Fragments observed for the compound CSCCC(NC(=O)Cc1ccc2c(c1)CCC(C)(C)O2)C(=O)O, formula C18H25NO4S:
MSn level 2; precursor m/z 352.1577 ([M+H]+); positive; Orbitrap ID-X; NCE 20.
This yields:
56.0495 ... 3
104.0528 ... 25
133.0318 ... 6
150.0583 ... 100
175.1118 ... 62
258.1485 ... 3
304.1544 ... 12
306.1522 ... 11
352.1575 ... 10
